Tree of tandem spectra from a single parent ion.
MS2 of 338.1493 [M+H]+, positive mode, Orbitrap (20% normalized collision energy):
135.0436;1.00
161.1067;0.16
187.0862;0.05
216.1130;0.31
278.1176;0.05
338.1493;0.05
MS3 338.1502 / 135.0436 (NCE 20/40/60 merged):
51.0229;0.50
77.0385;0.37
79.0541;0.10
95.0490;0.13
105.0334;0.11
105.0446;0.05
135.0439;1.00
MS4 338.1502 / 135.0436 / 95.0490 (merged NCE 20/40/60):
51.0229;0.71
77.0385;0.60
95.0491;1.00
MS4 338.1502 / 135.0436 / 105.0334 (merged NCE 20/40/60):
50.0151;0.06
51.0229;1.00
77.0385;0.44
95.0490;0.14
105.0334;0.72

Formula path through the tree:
C19H20N3O3+, minus C11H13N3O gives C8H7O2+, minus C2O gives C6H7O+
C19H20N3O3+, minus C11H13N3O gives C8H7O2+, minus CH2O gives C7H5O+
Proposed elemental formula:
C19H19N3O3
Which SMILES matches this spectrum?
N(C(=O)NCc1ccc2c(c1)OCO2)c1cn(CC)c2ccccc12
